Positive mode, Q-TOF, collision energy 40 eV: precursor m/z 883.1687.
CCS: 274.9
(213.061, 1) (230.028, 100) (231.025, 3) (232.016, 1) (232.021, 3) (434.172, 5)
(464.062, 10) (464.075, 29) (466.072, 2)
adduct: [2M+H]+
formula: C21H19N3O4S2
fragments: 230.028 C12H8NO2S+
smiles: CNS(=O)(=O)c1ccc2c(c1)N(C(=O)c1ccccc1NC(=O)c1cccs1)CC2
